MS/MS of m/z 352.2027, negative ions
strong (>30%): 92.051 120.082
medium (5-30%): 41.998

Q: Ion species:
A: [M-H]-
Q: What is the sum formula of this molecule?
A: C21H27N3O2
Q: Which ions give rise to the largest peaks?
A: 120.082 C8H10N-; 92.051 C6H6N-; 41.998 CNO-
Q: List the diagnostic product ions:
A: 41.998 = cyanate
Q: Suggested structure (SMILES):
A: COc1ccccc1N1CCC(CNC(=O)c2cc3c([nH]2)CCCC3)C1
Q: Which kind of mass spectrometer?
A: Orbitrap ID-X
Q: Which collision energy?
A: NCE 60%
